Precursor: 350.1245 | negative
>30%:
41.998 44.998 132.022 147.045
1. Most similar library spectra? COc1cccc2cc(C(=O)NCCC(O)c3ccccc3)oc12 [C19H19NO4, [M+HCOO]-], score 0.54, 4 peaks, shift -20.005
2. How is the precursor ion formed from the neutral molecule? [M+HCOO]-
3. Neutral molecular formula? C16H19NO5
4. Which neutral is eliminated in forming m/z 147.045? C8H13NO5
5. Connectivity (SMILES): COc1cccc2cc(C(=O)NCC3(O)CCOCC3)oc12
6. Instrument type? Orbitrap ID-X
7. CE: NCE 60
